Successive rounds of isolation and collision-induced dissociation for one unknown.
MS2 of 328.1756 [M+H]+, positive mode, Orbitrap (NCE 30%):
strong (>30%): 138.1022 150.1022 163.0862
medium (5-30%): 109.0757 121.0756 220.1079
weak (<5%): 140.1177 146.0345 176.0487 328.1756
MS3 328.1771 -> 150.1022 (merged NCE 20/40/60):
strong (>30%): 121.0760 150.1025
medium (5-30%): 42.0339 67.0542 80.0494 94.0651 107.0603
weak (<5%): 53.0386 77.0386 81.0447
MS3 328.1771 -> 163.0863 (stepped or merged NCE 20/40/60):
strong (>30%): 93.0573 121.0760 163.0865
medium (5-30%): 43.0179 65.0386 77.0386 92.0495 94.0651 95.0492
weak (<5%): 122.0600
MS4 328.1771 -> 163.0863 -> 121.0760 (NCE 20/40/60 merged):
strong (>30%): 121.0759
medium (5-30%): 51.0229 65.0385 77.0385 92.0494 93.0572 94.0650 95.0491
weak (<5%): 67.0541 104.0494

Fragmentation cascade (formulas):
C17H22N5O2+ -(C9H10N2O2)-> C8H12N3+
C17H22N5O2+ -(C8H11N3O)-> C9H11N2O+ -(C2H2O)-> C7H9N2+
formula: C17H21N5O2
smiles: C1C(C)c2[nH]ncc2CN1CC(=O)Nc1cccc(NC(C)=O)c1
